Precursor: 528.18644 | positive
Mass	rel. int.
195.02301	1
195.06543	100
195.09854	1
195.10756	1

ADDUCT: [M+H]+
FORMULA: C27H29NO10
FRAGMENTS: 195.06543 C10H11O4+
SMILES: COc1cc(C(=O)OCc2cccc(COC(=O)c3cc(OC)c(OC)c(OC)c3)n2)cc(OC)c1OC
NAME: Pirozadil
INSTRUMENT: Orbitrap ID-X
COLLISION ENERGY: NCE 30
